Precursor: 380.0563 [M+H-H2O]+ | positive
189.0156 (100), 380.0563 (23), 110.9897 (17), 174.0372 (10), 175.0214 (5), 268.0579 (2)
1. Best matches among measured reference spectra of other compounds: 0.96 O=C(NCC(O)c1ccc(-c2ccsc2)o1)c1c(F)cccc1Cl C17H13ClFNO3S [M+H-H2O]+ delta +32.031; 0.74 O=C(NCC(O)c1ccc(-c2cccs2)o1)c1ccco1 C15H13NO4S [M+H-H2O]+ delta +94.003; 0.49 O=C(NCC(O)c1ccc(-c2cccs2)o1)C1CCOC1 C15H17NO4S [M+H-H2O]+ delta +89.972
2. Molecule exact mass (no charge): 397.0596
3. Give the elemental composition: C18H14F3NO4S
4. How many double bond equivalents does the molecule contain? 11
5. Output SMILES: C(O)(CNC(=O)c1ccc(OC(F)(F)F)cc1)c1ccc(-c2cccs2)o1
6. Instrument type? Orbitrap ID-X
7. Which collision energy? 15% (normalized)
